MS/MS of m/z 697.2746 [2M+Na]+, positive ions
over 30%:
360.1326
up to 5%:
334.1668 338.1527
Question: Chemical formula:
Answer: C19H19N3O3
Question: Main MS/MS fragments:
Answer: 360.1326 C19H19N3NaO3+
Question: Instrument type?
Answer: Bruker timsTOF Pro 2
Question: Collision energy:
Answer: stepped 20/40/60 eV
Question: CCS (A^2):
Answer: 262.7
